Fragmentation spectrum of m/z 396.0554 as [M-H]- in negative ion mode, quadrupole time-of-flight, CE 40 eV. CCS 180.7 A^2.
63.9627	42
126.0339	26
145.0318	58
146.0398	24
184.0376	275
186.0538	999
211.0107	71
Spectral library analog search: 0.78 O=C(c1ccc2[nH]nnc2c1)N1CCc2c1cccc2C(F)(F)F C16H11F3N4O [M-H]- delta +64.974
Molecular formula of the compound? C15H18F3NO4S2
Which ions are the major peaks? 211.0107 C6H11O4S2-; 186.0538 C9H7F3N-; 184.0376 C9H5F3N-; 63.9627 O2S-
Structure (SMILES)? O=S1(=O)CCCC(CS(=O)(=O)N2CCc3c2cccc3C(F)(F)F)C1
